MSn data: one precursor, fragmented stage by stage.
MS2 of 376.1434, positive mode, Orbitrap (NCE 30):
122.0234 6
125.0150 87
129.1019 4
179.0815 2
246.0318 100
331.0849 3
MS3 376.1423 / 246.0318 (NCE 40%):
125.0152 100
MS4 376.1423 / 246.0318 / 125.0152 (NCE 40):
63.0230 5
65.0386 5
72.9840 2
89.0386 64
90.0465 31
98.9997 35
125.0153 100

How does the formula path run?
C19H23ClN3O3+, minus C6H14N2O gives C13H9ClNO2+, minus C6H3NO2 gives C7H6Cl+
{"adduct": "[M+H]+", "formula": "C19H22ClN3O3", "smiles": "CCN(CC(=O)N(C)C)C(=O)c1ccc(=O)n(Cc2ccccc2Cl)c1"}
